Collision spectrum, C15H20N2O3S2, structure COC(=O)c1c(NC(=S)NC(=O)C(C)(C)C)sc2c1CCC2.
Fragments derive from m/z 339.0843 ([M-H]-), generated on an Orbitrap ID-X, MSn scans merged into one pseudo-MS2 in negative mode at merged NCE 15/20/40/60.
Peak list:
164.0174 100 C8H6NOS-
196.0435 28 C9H10NO2S-
136.0225 28 C7H6NS-
50.0035 17
107.9913 13 C5H2NS-
56.9803 5
339.0866 5
169.0327 4 C8H9O2S-
